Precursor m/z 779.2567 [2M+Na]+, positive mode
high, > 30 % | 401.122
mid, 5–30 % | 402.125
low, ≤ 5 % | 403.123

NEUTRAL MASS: 378.1328
FORMULA: C20H18N4O4
INSTRUMENT: Bruker timsTOF Pro 2
COLLISION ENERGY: 40 eV
CCS: 244.8
